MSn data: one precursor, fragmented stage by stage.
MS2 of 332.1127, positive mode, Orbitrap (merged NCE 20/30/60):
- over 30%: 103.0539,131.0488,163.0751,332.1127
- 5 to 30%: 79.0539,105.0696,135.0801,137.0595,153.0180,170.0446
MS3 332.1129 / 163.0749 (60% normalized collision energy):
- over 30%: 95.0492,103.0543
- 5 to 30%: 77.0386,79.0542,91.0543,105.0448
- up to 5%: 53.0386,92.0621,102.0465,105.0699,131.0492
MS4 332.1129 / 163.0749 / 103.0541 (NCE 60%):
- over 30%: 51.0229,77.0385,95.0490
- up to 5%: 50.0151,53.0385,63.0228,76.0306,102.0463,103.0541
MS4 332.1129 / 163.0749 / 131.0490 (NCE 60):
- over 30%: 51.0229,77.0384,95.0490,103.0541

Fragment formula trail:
C17H18NO6+, minus C7H7NO4 gives C10H11O2+, minus C2H4O2 gives C8H7+
C17H18NO6+, minus C7H7NO4 gives C10H11O2+, minus CH4O gives C9H7O+
What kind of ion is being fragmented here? [M+H]+. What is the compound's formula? C17H17NO6. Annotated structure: c1ccc2c(c1OC)OCC(NC(=O)c1cc(C)c(C(=O)O)o1)C2.
